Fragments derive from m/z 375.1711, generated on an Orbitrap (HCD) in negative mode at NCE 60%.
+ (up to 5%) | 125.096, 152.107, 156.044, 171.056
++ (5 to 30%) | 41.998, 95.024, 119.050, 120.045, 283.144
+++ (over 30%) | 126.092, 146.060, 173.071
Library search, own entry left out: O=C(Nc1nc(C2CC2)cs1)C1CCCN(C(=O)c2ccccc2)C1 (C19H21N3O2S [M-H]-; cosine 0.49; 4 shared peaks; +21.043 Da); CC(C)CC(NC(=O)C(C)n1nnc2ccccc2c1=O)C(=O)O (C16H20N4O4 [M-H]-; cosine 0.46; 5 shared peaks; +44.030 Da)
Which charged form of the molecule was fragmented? [M-H]-
What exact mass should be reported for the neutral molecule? 376.1798
Formula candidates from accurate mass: C17H25N6O2P (+1.9 ppm), C16H24N8OS (-2.7 ppm), C10H29ClN8O3S (+3.2 ppm), C20H25FN2O4 (-3.9 ppm); 36 CHNOPSFCl formulas within 5 ppm
Which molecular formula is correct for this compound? C20H25FN2O4
Which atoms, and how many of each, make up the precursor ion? C20H24FN2O4-
Identify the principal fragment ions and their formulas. 146.060 C9H8NO-, 126.092 C7H12NO-, 41.998 CNO-
Ring/double-bond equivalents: 9
Which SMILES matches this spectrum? O=C(c1ccc(C(=O)O)cc1F)N1CCC(NC(=O)C2CCCCC2)CC1
